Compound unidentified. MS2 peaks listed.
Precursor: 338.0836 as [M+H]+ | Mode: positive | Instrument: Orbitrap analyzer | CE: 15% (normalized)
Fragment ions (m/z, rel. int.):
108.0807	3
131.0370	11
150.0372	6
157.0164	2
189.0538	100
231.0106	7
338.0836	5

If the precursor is [M+H]+, then M = 338.0836 - 1.0073 = 337.0763 Da.
There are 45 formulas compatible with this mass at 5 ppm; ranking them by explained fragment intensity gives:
C14H16ClN5OS -0.3 ppm, 100%
C11H17ClFN5O2S -3.6 ppm, 100%
C13H16N5O2PS +0.3 ppm, 94%
C10H17FN5O3PS -3.1 ppm, 94%
C11H19N3O5S2 -0.9 ppm, 91%
Fragment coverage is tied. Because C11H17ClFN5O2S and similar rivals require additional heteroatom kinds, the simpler C14H16ClN5OS is chosen (-0.3 ppm; RDBE 9).
What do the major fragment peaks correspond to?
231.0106 C7H8ClN4OS+, loss of C7H9N
189.0538 C6H10ClN4O+, loss of C8H7NS
150.0372 C8H8NS+, loss of C6H9ClN4O
131.0370 C5H8ClN2+, loss of C9H9N3OS
108.0807 C7H10N+, loss of C7H7ClN4OS
Substructure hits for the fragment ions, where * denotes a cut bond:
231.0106 *C(=S)NNC(=O)c1c(Cl)c(C)nn1C
189.0538 *NNC(=O)c1c(Cl)c(C)nn1C
150.0372 *C(=S)Nc1ccc(C)cc1
131.0370 *c1c(Cl)c(C)nn1C
Structure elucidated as Cc1ccc(NC(=S)NNC(=O)c2c(Cl)c(C)nn2C)cc1; its formula is C14H16ClN5OS.
